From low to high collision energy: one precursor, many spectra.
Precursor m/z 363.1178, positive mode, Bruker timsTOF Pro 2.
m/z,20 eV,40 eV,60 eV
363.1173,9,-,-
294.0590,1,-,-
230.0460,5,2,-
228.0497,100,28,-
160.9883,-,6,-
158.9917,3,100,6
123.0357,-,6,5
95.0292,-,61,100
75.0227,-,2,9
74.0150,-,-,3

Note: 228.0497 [C10H11FNO2S+] is the top peak at low CE, replaced by 95.0292 [C6H4F+] once the energy is high.
Q: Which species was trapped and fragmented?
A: [M+H]+
Q: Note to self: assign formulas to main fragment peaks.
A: 228.0497 C10H11FNO2S+, 158.9917 C6H4FO2S+, 95.0292 C6H4F+
Q: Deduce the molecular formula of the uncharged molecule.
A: C18H19FN2O3S
Q: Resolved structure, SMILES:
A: CN(C(=O)C1CCCN1S(=O)(=O)c1ccc(F)cc1)c1ccccc1
